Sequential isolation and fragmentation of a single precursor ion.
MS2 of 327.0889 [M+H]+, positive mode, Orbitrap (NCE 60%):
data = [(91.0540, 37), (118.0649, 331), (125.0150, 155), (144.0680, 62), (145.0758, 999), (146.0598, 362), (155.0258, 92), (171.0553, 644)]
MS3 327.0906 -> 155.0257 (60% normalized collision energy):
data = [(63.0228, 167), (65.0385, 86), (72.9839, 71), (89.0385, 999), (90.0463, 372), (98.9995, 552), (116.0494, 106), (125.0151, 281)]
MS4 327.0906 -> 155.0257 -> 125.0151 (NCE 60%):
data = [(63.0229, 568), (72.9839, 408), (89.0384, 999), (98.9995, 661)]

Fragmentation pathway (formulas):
C18H16ClN2O2+ -(C10H8N2O)-> C8H8ClO+ -(CH2O)-> C7H6Cl+
1. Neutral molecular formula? C18H15ClN2O2
2. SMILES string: COc1ccc(Cl)cc1CC(=O)Nc1cncc2ccccc12
